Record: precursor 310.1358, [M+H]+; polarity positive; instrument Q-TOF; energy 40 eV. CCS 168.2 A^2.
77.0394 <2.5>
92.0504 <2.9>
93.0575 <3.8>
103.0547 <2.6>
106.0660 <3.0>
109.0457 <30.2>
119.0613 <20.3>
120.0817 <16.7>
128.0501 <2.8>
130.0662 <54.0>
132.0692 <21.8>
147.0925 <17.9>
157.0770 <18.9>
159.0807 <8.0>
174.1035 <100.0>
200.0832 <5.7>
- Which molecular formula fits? C18H16FN3O
- Best-matching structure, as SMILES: Cc1cnn(-c2ccccc2)c1NC(=O)Cc1cccc(F)c1
